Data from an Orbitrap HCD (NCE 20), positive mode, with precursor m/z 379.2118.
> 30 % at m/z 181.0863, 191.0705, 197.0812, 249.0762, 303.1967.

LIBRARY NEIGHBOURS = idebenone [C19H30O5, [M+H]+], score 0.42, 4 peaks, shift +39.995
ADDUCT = [M+H]+
CANDIDATE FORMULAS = C17H26F4N4O (+0.7 ppm), C21H30O6 (+0.8 ppm), C11H28F2N6O6 (+1.8 ppm), C16H30F4O5 (+4.2 ppm); 28 CHNOPSFCl formulas within 5 ppm
FORMULA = C21H30O6
PRECURSOR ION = C21H31O6+
FRAGMENTS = 303.1967 C19H27O3+; 249.0762 C13H13O5+; 197.0812 C10H13O4+; 191.0705 C11H11O3+; 181.0863 C10H13O3+
RDBE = 7
SMILES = CCCCCCCCCC(=CC1=C(C)C(=O)C(OC)=C(OC)C1=O)C(=O)O
